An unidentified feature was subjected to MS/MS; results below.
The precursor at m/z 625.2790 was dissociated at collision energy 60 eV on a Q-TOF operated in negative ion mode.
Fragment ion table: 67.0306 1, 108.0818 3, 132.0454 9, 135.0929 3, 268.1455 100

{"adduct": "[2M-H]-", "formula": "C17H19N3O3", "smiles": "O=C(O)Cc1cccc(NC(=O)c2ccnn2CC2CCC2)c1"}
